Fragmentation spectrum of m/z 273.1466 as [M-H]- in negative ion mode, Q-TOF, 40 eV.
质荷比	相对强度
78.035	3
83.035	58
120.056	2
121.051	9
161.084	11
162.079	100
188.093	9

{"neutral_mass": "274.1542", "fragments": "188.093 C9H10N5-, 162.079 C7H8N5-, 161.084 C8H9N4-", "formula": "C13H18N6O", "groups": "lactam; aniline nitrogen; pyrimidine", "smiles": "CCc1cc(NC2CCN(C)C(=O)C2)n2ncnc2n1", "name": "4-({5-ethyl-[1,2,4]triazolo[1,5-a]pyrimidin-7-yl}amino)-1-methylpiperidin-2-one"}
